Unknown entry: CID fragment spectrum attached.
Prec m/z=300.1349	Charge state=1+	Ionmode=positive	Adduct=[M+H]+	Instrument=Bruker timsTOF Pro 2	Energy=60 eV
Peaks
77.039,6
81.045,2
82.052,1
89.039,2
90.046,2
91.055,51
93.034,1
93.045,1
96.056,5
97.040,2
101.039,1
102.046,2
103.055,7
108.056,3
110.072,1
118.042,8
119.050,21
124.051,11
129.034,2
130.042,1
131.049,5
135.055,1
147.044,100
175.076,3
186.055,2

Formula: C16H17N3O3
Smiles: CCOc1ccc2c(c1)C=C(C(=O)Nc1cnn(C)c1)CO2
